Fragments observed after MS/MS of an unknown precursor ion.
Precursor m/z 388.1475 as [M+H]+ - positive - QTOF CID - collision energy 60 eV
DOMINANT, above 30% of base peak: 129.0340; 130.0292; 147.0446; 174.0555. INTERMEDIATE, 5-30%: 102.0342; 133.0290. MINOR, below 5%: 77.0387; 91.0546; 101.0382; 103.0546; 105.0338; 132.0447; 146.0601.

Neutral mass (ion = [M+H]+): 388.1475 - 1.0073 = 387.1402 Da.
Accurate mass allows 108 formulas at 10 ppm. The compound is C20H19F2N3O3 (+2.0 ppm, 12 rings plus double bonds).
Candidate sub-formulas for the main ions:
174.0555 C10H8NO2+, loss of C10H12F2N2O
130.0292 C8H4NO+, loss of C12H16F2N2O2
129.0340 C9H5O+, loss of C11H15F2N3O2
102.0342 C7H4N+, loss of C13H16F2N2O3
ID: c1cc(F)c(NC(=O)CN(CC)CCN2C(=O)c3ccccc3C2=O)c(F)c1  FORMULA: C20H19F2N3O3
